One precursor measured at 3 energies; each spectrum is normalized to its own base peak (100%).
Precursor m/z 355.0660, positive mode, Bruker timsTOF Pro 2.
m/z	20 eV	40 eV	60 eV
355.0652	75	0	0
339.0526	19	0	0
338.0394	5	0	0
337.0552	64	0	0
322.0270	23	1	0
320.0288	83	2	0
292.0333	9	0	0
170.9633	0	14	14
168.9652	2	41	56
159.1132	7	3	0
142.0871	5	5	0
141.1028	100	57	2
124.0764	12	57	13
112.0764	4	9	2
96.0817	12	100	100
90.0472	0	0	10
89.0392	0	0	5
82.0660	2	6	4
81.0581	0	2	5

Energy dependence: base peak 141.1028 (C7H13N2O+) at low CE -> 96.0817 (C6H10N+) at high CE.
Adduct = [M+H]+
Fragments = 337.0552 C15H18BrN2O2+, 320.0288 C15H15BrNO2+, 168.9652 C7H6Br+, 141.1028 C7H13N2O+, 124.0764 C7H10NO+, 96.0817 C6H10N+, 90.0472 C7H6+
Formula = C15H19BrN2O3
Smiles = C1CCC(O)(CC(N)=O)CN1C(=O)Cc1cccc(Br)c1
